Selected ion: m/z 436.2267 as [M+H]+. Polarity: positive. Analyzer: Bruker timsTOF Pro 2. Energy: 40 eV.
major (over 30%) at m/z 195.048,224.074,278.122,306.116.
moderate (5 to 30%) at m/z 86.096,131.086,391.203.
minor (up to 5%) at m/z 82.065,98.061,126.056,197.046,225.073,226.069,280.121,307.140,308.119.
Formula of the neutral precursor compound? C22H33N3O4S
Structural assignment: CC(C)(C)C(NC(=O)C1CCN(S(=O)(=O)c2ccc3c(c2)CCCC3)CC1)C(N)=O
